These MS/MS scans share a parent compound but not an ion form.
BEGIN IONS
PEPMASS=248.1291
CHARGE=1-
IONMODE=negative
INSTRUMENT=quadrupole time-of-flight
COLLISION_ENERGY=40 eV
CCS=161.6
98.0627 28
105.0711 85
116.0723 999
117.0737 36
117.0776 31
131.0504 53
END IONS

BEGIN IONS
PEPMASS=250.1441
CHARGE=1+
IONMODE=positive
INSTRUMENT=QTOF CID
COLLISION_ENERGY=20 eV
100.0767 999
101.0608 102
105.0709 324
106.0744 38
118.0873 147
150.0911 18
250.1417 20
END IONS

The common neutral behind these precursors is 249.1364 from 248.1291 as [M-H]-, 249.1368 from 250.1441 as [M+H]+.
Empirical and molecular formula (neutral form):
C14H19NO3
List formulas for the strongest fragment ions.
from the [M-H]- precursor, 131.0504 C9H7O-, 116.0723 C5H10NO2-, 105.0711 C8H9-
Write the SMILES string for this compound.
Cc1cccc(CC(=O)NC(C)CCC(=O)O)c1
